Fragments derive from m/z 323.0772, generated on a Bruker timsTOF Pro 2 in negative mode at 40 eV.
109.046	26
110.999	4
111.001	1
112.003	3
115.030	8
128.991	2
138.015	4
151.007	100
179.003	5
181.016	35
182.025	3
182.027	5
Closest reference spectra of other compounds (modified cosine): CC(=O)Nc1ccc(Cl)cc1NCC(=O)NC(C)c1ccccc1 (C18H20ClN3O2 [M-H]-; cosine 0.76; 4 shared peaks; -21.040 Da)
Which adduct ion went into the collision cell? [M-H]-
Anyone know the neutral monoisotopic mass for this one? 324.0841
Formulas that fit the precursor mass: C11H12F4N4O3 (-0.2 ppm), C8H17Cl2F3N6 (+0.3 ppm), C16H15ClF2N2O (+1.2 ppm), C10H18FN4O3PS (+7.3 ppm), C19H16O3S (+7.6 ppm); 75 CHNOPSFCl formulas within 10 ppm
Which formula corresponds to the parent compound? C16H15ClF2N2O
Annotate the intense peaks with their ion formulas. 181.016 C8H6ClN2O-; 179.003 C8H4ClN2O-; 151.007 C7H4ClN2-; 109.046 C7H6F-
Name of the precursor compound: 2-[(4-chloro-2-fluorophenyl)amino]-N-[2-(4-fluorophenyl)ethyl]acetamide
Assigned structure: O=C(CNc1ccc(Cl)cc1F)NCCc1ccc(F)cc1
